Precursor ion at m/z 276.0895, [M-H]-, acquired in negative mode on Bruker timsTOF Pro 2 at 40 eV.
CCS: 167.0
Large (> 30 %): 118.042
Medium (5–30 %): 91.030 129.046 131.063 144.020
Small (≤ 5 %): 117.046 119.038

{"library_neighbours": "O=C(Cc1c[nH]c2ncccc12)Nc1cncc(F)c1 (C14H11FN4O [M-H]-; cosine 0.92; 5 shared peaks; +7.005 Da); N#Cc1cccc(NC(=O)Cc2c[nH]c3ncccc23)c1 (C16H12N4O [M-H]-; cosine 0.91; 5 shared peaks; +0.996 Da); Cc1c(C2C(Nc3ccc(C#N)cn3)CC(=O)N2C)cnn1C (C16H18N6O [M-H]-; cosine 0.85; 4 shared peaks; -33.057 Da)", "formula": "C15H11N5O", "fragments": "144.020 C7H2N3O-, 131.063 C8H7N2-, 129.046 C8H5N2-, 118.042 C6H4N3-, 117.046 C7H5N2-, 91.030 C5H3N2-", "smiles": "c1cnc2[nH]cc(CC(=O)Nc3cncc(C#N)c3)c2c1"}
